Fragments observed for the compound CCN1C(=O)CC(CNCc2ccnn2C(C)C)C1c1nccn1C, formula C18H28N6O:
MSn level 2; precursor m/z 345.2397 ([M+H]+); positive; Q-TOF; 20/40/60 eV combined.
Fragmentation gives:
- major, 30-100%: 81.0458	123.0927	300.1828	345.2402
- moderate, 5-30%: 83.0615	121.0770	149.0720
- minor, 0-5%: 152.1190	194.1296	263.1874
Ion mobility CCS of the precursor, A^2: 178.2
